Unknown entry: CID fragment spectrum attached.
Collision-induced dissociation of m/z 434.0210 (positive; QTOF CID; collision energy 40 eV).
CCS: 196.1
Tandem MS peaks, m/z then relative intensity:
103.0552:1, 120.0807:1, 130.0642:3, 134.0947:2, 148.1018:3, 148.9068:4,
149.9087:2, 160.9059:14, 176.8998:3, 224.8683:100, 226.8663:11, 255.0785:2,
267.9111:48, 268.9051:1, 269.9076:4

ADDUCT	[M+NH4]+
FORMULA	C15H17BrN2O3S2
NAME	N-(2-ethylphenyl)-2-(N-methyl-5-bromothiophene-2-sulfonamido)acetamide
SMILES	CCc1ccccc1NC(=O)CN(C)S(=O)(=O)c1ccc(Br)s1
